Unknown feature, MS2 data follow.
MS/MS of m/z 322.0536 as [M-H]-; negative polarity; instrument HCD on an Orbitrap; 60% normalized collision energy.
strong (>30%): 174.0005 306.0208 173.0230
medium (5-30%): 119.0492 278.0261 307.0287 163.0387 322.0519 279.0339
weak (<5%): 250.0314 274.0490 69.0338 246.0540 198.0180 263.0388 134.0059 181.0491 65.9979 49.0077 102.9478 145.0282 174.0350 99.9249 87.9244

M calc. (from [M-H]-): 322.0536 + 1.0073 = 323.0609 Da
Neutral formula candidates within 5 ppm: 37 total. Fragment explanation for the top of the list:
C8H11F2N7O3S -1.0 ppm, 98%
C10H9N7O6 -1.7 ppm, 94%
C18H13NO3S -2.3 ppm, 98%
C12H12F3NO6 -2.5 ppm, 84%
C9H15FN5O3PS -2.6 ppm, 98%
Result: C18H13NO3S (-2.3 ppm, RDBE 13). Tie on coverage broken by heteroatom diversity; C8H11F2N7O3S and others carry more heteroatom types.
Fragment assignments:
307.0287 C17H9NO3S-, loss of a methyl radical (CH3)
306.0208 C17H8NO3S-, loss of CH4
279.0339 C16H9NO2S-, loss of C2H3O
278.0261 C16H8NO2S-, loss of C2H4O
173.0230 C10H5O3-, loss of C8H7NS
163.0387 C9H7O3-, loss of C9H5NS
119.0492 C8H7O-, loss of C10H5NO2S
Suggested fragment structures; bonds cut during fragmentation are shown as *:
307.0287 *Cc1cc2c(=O)c(-c3nc4ccccc4s3)coc2cc1O
306.0208 *Cc1cc2c(=O)c(-c3nc4ccccc4s3)coc2cc1O
279.0339 *c1cc2occ(-c3nc4ccccc4s3)c(=O)c2cc1*
278.0261 *c1cc2occ(-c3nc4ccccc4s3)c(=O)c2cc1*
Likely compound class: 1-benzopyrans
The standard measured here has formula C18H13NO3S and structure CCc1cc2c(=O)c(-c3nc4ccccc4s3)coc2cc1O.
